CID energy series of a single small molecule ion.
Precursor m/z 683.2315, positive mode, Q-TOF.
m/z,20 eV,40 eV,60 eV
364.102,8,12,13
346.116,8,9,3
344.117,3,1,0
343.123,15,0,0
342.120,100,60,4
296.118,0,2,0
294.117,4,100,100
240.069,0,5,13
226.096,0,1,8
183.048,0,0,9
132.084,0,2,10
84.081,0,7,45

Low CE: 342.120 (C16H24NO3S2+) most intense. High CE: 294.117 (C15H20NO3S+) most intense.
{"adduct": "[2M+H]+", "fragments": "342.120 C16H24NO3S2+; 294.117 C15H20NO3S+; 240.069 C11H14NO3S+; 84.081 C5H10N+", "formula": "C16H23NO3S2", "name": "2-[3-(ethanesulfonyl)phenyl]-1-{2-[(methylsulfanyl)methyl]pyrrolidin-1-yl}ethan-1-one", "smiles": "c1ccc(S(=O)(=O)CC)cc1CC(=O)N1CCCC1CSC"}
